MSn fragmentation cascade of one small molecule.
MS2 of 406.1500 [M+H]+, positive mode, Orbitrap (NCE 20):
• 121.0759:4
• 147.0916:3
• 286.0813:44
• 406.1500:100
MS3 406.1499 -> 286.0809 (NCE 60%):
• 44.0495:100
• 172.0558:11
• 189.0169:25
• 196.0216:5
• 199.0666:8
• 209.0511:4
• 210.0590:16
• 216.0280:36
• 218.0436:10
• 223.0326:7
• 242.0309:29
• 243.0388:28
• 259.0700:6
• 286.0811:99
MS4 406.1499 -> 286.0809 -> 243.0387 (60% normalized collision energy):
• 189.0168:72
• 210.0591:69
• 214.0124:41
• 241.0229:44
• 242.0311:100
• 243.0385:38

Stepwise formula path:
C22H21FN5S+ -(C7H8N2)-> C15H13FN3S+ -(C2H5N)-> C13H8FN2S+
What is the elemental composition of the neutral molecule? C22H20FN5S. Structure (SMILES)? C1CN(c2ccccn2)CCN1c1ncnc2sc(C)c(-c3ccc(F)cc3)c12.
